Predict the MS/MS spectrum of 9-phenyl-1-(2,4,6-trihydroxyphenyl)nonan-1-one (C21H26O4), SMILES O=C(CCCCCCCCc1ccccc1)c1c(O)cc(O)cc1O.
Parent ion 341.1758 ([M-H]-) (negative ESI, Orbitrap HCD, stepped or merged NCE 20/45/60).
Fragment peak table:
341.1732 100 C21H25O4-
297.1843 41 C20H25O2-
81.0344 28 C5H5O-
257.1535 9
125.0241 8 C6H5O3-
255.1743 5
41.0031 4 C2HO-
122.0372 4 C7H6O2-
65.0031 3
57.0343 3 C3H5O-
83.0137 3
151.0034 2 C7H3O4-
59.0136 2
